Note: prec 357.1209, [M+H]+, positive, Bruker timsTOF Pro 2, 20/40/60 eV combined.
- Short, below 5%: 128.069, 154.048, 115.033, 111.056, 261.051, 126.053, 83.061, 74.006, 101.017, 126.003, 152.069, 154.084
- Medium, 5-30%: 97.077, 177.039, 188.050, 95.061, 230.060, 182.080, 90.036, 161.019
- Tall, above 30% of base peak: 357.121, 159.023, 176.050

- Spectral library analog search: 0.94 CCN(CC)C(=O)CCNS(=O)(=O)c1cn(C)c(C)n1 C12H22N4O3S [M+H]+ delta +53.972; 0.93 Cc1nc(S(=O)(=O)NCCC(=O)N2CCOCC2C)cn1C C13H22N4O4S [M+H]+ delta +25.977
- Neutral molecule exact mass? 356.1130
- Deduce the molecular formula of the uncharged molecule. C12H19F3N4O3S
- Major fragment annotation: 230.060 C8H12N3O3S+; 182.080 C7H11F3NO+; 97.077 C5H9N2+
- Please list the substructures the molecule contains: amide; sulfonamide; imidazole; trifluoromethyl
- SMILES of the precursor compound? Cc1nc(S(=O)(=O)NCCC(=O)N(C)CCC(F)(F)F)cn1C
- Which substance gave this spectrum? 3-(1,2-dimethyl-1H-imidazole-4-sulfonamido)-N-methyl-N-(3,3,3-trifluoropropyl)propanamide
